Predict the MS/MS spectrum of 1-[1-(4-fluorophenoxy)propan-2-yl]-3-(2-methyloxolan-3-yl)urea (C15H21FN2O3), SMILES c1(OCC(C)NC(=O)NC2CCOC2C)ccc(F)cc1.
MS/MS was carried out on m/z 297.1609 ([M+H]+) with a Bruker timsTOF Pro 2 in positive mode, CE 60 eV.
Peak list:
74.016 (109) = C6H2+
75.023 (202) = C6H3+
77.039 (227) = C6H5+
83.030 (636) = C5H4F+
84.081 (444) = C5H10N+
95.030 (1000) = C6H4F+
97.045 (371) = C6H6F+
99.056 (85) = C4H7N2O+
102.091 (63) = C5H12NO+
103.055 (36)
105.033 (52) = C7H5O+
105.070 (60) = C8H9+
109.045 (81) = C7H6F+
111.025 (471) = C6H4FO+
113.040 (70) = C6H6FO+
123.037 (39)
123.061 (54) = C8H8F+
125.040 (802) = C7H6FO+
